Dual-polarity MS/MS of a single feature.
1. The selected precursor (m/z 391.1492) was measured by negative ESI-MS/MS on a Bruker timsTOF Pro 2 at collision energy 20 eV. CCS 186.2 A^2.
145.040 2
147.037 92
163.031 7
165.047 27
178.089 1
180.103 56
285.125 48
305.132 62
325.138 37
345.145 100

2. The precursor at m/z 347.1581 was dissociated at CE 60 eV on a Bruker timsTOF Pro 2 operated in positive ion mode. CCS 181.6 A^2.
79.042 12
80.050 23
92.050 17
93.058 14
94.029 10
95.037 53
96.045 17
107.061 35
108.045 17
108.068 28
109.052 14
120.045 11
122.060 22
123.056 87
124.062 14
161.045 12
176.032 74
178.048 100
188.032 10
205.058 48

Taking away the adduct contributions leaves 346.1510 from 391.1492 as [M+HCOO]-; 346.1508 from 347.1581 as [M+H]+.
Elemental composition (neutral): C16H21F3N2O3. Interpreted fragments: from the [M+H]+ precursor, 205.058 C8H8F3N2O+; 178.048 C7H7F3NO+; 176.032 C7H5F3NO+; 123.056 C6H7N2O+; 95.037 C5H5NO+. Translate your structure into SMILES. CCC1OCCCC1C(=O)NCc1ccncc1OCC(F)(F)F.
